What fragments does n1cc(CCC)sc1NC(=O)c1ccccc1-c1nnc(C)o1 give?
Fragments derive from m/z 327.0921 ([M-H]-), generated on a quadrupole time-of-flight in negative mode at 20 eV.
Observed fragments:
139.0336 (35), 140.0414 (78), 145.0406 (74), 285.0813 (999), 327.0912 (122)
CCS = 179.2
